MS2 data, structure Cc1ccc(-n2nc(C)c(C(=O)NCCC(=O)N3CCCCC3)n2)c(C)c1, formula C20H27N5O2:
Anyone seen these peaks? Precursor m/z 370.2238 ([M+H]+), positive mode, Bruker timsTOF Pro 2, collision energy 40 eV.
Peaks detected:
Peak: 214.098 / 100 "C12H12N3O+"
Peak: 86.097 / 12 "C5H12N+"
Peak: 140.107 / 10 "C8H14NO+"
Peak: 243.124 / 3 "C13H15N4O+"
Collision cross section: 202.8
